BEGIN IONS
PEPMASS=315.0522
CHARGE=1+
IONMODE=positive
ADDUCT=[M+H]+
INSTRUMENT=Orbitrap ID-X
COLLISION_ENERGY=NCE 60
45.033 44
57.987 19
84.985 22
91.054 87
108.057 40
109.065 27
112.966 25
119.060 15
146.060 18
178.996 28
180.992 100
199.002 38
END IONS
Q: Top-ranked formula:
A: C12H9F3N4OS
Q: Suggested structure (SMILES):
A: Cc1cccc(OCc2nn3c(C(F)(F)F)nnc3s2)c1
